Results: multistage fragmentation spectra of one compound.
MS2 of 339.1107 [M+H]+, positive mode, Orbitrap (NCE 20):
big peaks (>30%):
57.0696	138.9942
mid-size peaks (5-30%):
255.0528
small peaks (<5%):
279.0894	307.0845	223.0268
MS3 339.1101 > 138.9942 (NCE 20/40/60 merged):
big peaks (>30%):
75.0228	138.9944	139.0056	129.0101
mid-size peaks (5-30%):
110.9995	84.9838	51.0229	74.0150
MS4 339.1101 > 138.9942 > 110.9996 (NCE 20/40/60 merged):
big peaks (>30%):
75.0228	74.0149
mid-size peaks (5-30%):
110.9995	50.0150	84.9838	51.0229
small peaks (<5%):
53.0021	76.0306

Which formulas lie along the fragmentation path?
C16H20ClN2O4+ -(C9H16N2O3)-> C7H4ClO+ -(CO)-> C6H4Cl+
Formula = C16H19ClN2O4
Smiles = COC(=O)C1=NN(C(=O)c2cccc(Cl)c2)C(O)(C(C)(C)C)C1
